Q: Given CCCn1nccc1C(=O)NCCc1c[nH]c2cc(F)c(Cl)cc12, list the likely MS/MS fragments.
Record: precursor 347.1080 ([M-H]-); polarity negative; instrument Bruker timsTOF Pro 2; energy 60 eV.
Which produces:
67.031 = 73 = C3H3N2-; 82.066 = 100; 126.033 = 44 = C9H4N-; 146.041 = 27 = C9H5FN-; 159.994 = 8 = C9H3ClN-; 168.001 = 82 = C8H4ClFN-; 181.011 = 9; 182.014 = 13.
